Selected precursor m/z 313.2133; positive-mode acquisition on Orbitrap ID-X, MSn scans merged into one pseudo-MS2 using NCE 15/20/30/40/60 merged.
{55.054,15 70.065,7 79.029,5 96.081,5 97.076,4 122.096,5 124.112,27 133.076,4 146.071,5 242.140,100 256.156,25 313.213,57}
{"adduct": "[M+H]+", "neutral_mass": "312.2062", "candidate_formulas": "C17H24N6 (-0.7 ppm), C16H28N2O4 (+3.6 ppm), C14H30F2N2OS (+4.3 ppm); 7 CHNOPSFCl formulas within 5 ppm", "formula": "C17H24N6", "fragments": "256.156 C14H18N5+; 242.140 C13H16N5+; 124.112 C8H14N+", "groups": "tertiary amine, piperidine, pyrazole", "smiles": "Cc1cc(C)n(-c2ccc(NC3CCN(C4CC4)CC3)nn2)n1", "name": "N-(1-cyclopropylpiperidin-4-yl)-6-(3,5-dimethyl-1H-pyrazol-1-yl)pyridazin-3-amine"}
